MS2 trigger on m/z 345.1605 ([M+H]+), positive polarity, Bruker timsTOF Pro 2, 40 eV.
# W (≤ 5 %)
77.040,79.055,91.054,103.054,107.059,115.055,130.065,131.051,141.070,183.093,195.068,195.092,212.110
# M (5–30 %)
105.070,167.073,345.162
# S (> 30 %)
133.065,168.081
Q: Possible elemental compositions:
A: C22H20N2O2 (+2.2 ppm), C12H24N8S2 (-9.6 ppm), C18H16N8 (+10.0 ppm); 64 CHNOPSFCl formulas within 10 ppm
Q: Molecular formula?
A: C22H20N2O2
Q: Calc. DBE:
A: 14
Q: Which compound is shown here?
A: N-[phenyl(pyridin-3-yl)methyl]-3,4-dihydro-1H-2-benzopyran-1-carboxamide
Q: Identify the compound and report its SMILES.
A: c1cncc(C(NC(=O)C2OCCc3ccccc32)c2ccccc2)c1
